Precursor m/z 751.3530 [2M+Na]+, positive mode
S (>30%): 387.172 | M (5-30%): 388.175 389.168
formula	C19H28N2O3S
rdbe	7
instrument	Bruker timsTOF Pro 2
collision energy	20 eV
ccs	257.2
